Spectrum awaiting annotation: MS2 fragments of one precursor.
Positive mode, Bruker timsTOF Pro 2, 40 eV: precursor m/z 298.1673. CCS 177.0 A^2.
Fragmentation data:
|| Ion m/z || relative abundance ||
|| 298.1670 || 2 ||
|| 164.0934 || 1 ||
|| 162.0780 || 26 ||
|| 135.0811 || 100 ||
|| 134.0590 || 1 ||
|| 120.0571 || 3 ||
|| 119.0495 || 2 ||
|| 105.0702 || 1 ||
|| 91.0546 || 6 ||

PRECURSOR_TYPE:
[M+H]+
Neutral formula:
C16H19N5O
Any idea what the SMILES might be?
COc1ccc(CN(C)c2ccc3nc(C)nn3n2)cc1C
